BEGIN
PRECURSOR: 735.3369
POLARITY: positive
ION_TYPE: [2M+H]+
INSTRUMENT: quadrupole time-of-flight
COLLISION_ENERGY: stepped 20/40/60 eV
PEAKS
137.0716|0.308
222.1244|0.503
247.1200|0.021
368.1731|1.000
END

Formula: C19H21N5O3
Precursor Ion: C38H43N10O6+
Smiles: c1ccccc1-c1nc(C2COCCN2C(=O)c2cc(C(C)C)[nH]n2)no1
